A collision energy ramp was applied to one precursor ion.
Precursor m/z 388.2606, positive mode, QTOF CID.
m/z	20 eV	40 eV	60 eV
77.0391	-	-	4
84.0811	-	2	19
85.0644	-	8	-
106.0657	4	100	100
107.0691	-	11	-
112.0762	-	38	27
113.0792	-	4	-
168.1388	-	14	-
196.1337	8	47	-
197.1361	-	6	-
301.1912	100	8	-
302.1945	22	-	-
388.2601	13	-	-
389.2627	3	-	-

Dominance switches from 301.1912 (C18H25N2O2+) to 106.0657 (C7H8N+) across the collision energy range.
1. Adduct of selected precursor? [M+H]+
2. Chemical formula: C22H33N3O3
3. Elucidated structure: CC(C)(C)C(=O)N1CCC(C(=O)Nc2ccc(CN3CCOCC3)cc2)CC1
